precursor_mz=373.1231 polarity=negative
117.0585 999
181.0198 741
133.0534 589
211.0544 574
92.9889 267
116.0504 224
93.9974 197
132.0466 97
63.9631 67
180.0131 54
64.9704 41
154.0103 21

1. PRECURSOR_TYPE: [M-H]-
2. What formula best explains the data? C19H22N2O4S
3. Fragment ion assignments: 211.0544 C9H11N2O2S-; 181.0198 C8H7NO2S-; 180.0131 C8H6NO2S-; 117.0585 C8H7N-; 116.0504 C8H6N-; 93.9974 CH4NO2S-; 92.9889 CH3NO2S-; 63.9631 O2S-
4. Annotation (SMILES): CNS(=O)(=O)c1ccc2c(c1)CCN2C(=O)CC(O)Cc1ccccc1
5. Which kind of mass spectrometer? Bruker timsTOF Pro 2
6. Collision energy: 60 eV
7. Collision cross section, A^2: 191.1
